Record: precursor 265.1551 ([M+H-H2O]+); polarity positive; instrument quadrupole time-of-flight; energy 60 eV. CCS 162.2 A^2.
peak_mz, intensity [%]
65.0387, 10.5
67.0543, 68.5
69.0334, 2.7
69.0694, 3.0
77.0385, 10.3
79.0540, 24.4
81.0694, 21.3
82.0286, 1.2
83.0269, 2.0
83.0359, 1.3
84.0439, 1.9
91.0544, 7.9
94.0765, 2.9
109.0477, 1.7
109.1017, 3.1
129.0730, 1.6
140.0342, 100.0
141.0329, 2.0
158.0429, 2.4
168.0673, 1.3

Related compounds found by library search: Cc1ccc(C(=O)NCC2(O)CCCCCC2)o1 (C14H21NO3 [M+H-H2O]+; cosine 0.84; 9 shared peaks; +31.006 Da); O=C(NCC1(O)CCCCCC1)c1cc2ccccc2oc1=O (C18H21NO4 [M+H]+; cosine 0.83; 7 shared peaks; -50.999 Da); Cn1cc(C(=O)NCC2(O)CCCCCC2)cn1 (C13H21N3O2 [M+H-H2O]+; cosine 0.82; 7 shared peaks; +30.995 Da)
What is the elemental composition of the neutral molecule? C14H22N2O4
Write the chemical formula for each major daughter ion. 140.0342 C6H6NO3+; 109.1017 C8H13+; 81.0694 C6H9+; 79.0540 C6H7+; 69.0694 C5H9+; 67.0543 C5H7+; 65.0387 C5H5+
Rings/DBs: 5
Contained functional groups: amide; alcohol; methoxy
In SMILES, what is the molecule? COCc1cc(C(=O)NCC(O)C2CCCCC2)no1
